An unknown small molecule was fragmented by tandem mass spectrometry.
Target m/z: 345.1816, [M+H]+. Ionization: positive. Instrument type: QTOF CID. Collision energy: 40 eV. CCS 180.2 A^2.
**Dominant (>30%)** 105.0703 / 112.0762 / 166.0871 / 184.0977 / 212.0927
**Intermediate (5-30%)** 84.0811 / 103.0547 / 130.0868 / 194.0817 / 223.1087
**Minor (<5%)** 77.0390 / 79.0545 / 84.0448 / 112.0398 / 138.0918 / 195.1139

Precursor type [M+H]+; M(neutral) = 345.1816 - 1.0073 = 344.1743 Da.
Note: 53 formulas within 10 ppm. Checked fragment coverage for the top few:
C16H25FN2O5 -1.2 ppm, 100%
C19H24N2O4 +2.1 ppm, 100%
C17H26F2N2OS +2.7 ppm, 83%
C13H25N6O3P +5.1 ppm, 87%
C12H21FN8O3 +6.6 ppm, 87%
Tie-break: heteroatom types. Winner C19H24N2O4 (+2.1 ppm, RDBE 9); runner-up C16H25FN2O5 needs more element kinds.
The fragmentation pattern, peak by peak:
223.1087 C11H15N2O3+, loss of C8H10O
212.0927 C10H14NO4+, loss of C9H11N
194.0817 C10H12NO3+, loss of C9H13NO
184.0977 C9H14NO3+, loss of C10H11NO
166.0871 C9H12NO2+, loss of C10H13NO2
130.0868 C6H12NO2+, loss of C13H13NO2
112.0762 C6H10NO+, loss of C13H15NO3
105.0703 C8H9+, loss of C11H16N2O4
84.0811 C5H10N+, loss of C14H15NO4; tetrahydropyridinium (piperidine type)
The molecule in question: 1-[5-oxo-1-(1-phenylethyl)pyrrolidine-3-carbonyl]piperidine-3-carboxylic acid (C19H24N2O4), SMILES C1CCC(C(=O)O)CN1C(=O)C1CC(=O)N(C(C)c2ccccc2)C1.
